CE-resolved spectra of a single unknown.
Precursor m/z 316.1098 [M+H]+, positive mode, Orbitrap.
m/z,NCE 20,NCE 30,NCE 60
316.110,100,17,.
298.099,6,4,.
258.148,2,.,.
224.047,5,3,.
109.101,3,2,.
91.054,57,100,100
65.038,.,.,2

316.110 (C18H19ClNO2+) dominates at low energy and 91.054 (C7H7+) at high energy.
Peak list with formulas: 91.054 C7H7+. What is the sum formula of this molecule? C18H18ClNO2. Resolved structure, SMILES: O=C(O)C1CN(Cc2ccccc2)CC1c1ccc(Cl)cc1. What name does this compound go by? Trans-1-benzyl-4-(4-chlorophenyl)pyrrolidine-3-carboxylic acid.
